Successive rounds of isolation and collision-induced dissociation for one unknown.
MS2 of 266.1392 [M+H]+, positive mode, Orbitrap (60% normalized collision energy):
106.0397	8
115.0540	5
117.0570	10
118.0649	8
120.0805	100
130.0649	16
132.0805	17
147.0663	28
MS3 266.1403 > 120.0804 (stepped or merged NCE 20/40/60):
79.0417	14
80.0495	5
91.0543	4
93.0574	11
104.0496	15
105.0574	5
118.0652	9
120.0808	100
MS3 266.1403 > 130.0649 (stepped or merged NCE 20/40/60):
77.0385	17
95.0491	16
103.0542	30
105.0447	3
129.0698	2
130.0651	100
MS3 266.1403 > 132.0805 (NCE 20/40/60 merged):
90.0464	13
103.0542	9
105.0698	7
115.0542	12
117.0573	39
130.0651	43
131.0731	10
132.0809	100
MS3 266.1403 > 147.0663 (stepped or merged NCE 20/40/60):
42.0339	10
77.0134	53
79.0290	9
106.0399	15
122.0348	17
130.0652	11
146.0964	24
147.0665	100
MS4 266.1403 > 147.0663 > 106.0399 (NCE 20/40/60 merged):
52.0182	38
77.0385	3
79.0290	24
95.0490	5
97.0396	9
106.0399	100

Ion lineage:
C15H16N5+ -(C7H6N4)-> C8H10N+
C15H16N5+ -(C6H8N4)-> C9H8N+
C15H16N5+ -(C6H6N4)-> C9H10N+
C15H16N5+ -(C8H9N)-> C7H7N4+ -(C2H3N)-> C5H4N3+
FORMULA: C15H15N5
SMILES: N#Cc1cncc(N2CCCC(c3ccncc3)C2)n1
